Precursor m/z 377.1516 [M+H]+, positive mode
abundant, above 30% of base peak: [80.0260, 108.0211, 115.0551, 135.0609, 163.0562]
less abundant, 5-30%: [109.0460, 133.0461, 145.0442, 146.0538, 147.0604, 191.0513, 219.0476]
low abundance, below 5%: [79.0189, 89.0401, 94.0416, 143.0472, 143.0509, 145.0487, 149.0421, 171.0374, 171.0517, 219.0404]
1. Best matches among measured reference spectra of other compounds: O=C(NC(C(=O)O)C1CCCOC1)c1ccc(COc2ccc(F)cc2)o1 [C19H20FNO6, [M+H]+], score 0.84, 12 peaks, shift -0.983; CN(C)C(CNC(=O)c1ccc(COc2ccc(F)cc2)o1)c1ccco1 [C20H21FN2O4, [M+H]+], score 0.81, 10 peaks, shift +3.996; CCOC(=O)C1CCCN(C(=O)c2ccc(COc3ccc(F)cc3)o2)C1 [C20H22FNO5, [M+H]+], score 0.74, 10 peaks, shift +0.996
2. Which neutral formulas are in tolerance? C14H24F4N2O3S (-0.1 ppm), C19H21FN2O5 (+2.3 ppm), C19H30ClFS2 (-4.9 ppm); 110 CHNOPSFCl formulas within 10 ppm
3. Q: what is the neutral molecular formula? C19H21FN2O5
4. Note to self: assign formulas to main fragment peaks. 191.0513 C11H8FO2+, 163.0562 C10H8FO+, 147.0604 C10H8F+, 146.0538 C10H7F+, 145.0442 C10H6F+, 109.0460 C7H6F+, 108.0211 C6H4O2+, 80.0260 C5H4O+
5. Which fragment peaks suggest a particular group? 109.0460 = fluorobenzyl
6. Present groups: amide, benzene ring, morpholine, furan, aryl fluoride
7. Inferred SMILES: CN(CC(=O)N1CCOCC1)C(=O)c1ccc(COc2ccc(F)cc2)o1
8. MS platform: Bruker timsTOF Pro 2
9. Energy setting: 60 eV
10. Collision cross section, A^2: 269.7
